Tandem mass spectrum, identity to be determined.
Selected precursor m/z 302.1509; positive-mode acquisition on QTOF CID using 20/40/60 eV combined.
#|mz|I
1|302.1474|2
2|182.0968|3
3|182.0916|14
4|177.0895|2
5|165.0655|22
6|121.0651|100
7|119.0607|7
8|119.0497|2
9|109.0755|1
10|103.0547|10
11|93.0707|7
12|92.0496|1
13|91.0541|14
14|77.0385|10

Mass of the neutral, [M+H]+ basis: 302.1509 - 1.0073 = 301.1436 Da
Tolerance 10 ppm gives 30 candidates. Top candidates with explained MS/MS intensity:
C9H19N9OS +1.0 ppm, 100%
C16H19N3O3 +3.3 ppm, 100%
C10H20N7O2P +6.7 ppm, 100%
C9H16FN9O2 +8.4 ppm, 100%
C11H17F2N7O -8.8 ppm, 100%
Equal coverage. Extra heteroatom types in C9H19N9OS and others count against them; C16H19N3O3 stands (+3.3 ppm, RDBE 9).
Diagnostic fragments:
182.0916 C8H12N3O2+, loss of C8H8O
165.0655 C8H9N2O2+, loss of C8H11NO
121.0651 C8H9O+, loss of C8H11N3O2
119.0607 C7H7N2+, loss of C9H13NO3
103.0547 C8H7+, loss of C8H13N3O3
93.0707 C7H9+, loss of C9H11N3O3
91.0541 C7H7+, loss of C9H13N3O3
77.0385 C6H5+, loss of C10H15N3O3
Annotation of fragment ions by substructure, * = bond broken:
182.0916 *NC(=O)c1c[nH]nc1C1CCOC1
165.0655 *C(=O)c1c[nH]nc1C1CCOC1
121.0651 *C1CCCc2occc21
With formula C16H19N3O3, the structure that explains the spectrum is O=C(NC1CCCc2occc21)c1c[nH]nc1C1CCOC1.
